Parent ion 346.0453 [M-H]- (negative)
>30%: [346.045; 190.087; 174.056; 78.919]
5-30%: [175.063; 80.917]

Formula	C17H18BrNO2
Smiles	CC(C)(C)c1ccc(O)c(NC(=O)c2ccccc2Br)c1
Name	2-bromo-N-(5-tert-butyl-2-hydroxyphenyl)benzamide
Instrument	Bruker timsTOF Pro 2
Collision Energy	stepped 20/40/60 eV
Ccs	178.5
